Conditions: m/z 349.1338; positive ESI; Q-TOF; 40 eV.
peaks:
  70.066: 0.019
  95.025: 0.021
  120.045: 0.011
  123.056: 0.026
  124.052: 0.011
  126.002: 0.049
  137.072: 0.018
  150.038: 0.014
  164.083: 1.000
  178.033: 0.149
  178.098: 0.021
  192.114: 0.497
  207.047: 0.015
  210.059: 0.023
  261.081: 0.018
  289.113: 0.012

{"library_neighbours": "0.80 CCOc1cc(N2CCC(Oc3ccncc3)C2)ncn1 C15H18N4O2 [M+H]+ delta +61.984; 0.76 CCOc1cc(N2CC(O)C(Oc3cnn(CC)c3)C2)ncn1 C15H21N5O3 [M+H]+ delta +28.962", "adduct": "[M+H]+", "neutral_mass": "348.1256", "formula": "C16H20N4O3S", "smiles": "CCOc1cc(N2CCCC2c2nc(C(=O)OC)c(C)s2)ncn1"}
